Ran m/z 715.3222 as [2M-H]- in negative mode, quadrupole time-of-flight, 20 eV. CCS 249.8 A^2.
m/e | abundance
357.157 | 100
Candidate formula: C18H22N4O4. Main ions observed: 357.157 C18H21N4O4-.
